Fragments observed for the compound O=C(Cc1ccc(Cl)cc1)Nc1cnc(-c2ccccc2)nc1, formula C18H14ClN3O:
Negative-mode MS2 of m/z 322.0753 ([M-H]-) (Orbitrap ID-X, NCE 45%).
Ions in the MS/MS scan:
[170.0714,24] [150.9948,8] [125.0156,100]
